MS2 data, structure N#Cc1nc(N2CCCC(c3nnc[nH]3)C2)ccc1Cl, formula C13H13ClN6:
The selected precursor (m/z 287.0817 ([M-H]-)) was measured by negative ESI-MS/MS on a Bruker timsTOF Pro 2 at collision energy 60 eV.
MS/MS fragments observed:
(81.033 100) C3H3N3-
(82.041 4) C3H4N3-
(89.015 10) C5HN2-
(94.041 12) C4H4N3-
(107.049 25) C5H5N3-
(108.056 6) C5H6N3-
(118.041 6) C6H4N3-
(120.056 15) C6H6N3-
(122.072 12) C6H8N3-
(124.991 60) C5H2ClN2-
(149.081 3) C7H9N4-
(152.002 57) C6H3ClN3-
Collision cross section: 166.9
